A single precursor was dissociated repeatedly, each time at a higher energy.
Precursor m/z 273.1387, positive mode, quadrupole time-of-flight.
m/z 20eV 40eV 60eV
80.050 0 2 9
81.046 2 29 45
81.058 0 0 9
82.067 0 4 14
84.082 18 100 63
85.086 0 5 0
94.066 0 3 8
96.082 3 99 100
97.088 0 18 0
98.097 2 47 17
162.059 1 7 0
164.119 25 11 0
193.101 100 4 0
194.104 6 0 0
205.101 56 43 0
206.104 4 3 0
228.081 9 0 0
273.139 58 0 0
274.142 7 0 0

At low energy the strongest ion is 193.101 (C7H17N2O2S+), but at high energy 96.082 (C6H10N+) outgrows it.
{"adduct": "[M+H]+", "fragments": "205.101 C8H17N2O2S+, 193.101 C7H17N2O2S+, 164.119 C9H14N3+, 98.097 C6H12N+, 96.082 C6H10N+, 84.082 C5H10N+, 82.067 C5H8N+, 81.046 C4H5N2+", "formula": "C11H20N4O2S", "smiles": "CN(C)S(=O)(=O)C1CCCN(Cc2ncc[nH]2)C1", "name": "1-[(1H-imidazol-2-yl)methyl]-N,N-dimethylpiperidine-3-sulfonamide"}
